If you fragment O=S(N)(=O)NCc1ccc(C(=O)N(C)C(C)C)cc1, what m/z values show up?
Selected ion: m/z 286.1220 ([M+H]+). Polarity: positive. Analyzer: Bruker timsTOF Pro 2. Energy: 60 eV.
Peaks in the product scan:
INTENSE (above 30% of base peak):
104.0504 [C7H6N+], 120.0817 [C8H10N+]
MODERATE (5-30%):
77.0398 [C6H5+], 89.0397 [C7H5+], 90.0472 [C7H6+], 91.0552 [C7H7+], 105.0342 [C7H5O+], 107.0500 [C7H7O+], 118.0422, 118.0660 [C8H8N+], 132.0452 [C8H6NO+]
CCS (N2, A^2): 168.7
